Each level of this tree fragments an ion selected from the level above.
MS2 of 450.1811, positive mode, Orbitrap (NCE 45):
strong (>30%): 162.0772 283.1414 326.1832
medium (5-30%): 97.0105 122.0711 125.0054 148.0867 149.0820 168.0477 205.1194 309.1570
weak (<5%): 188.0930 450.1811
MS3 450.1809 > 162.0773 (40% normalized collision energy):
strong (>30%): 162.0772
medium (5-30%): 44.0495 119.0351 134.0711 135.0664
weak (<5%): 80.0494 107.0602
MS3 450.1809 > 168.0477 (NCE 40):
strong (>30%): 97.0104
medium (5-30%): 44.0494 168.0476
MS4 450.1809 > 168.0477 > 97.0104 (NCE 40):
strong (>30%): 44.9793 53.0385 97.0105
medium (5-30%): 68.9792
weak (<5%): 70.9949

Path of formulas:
C21H24N9OS+ -(C14H16N4OS)-> C7H8N5+
C21H24N9OS+ -(C13H14N8)-> C8H10NOS+ -(C3H5NO)-> C5H5S+
1. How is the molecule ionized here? [M+H]+
2. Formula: C21H23N9OS
3. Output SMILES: O=C(Cc1cccs1)NCCn1ncc2c(N3CCN(c4ncccn4)CC3)ncnc21
